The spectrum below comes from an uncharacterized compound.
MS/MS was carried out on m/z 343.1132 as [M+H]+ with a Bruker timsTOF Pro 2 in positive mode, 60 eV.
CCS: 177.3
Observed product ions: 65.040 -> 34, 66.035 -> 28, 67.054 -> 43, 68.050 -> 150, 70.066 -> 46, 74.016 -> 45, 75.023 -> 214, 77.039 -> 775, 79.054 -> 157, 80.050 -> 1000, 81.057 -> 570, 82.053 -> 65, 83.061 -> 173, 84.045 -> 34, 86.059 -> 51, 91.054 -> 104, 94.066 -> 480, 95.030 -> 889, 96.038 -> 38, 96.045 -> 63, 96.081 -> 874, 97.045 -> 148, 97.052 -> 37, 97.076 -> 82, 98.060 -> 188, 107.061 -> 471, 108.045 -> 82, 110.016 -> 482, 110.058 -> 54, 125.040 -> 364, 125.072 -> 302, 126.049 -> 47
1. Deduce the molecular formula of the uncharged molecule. C15H19FN2O4S
2. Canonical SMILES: c1(OC)cc(S(=O)(=O)NC(CC)c2c(C)noc2C)ccc1F
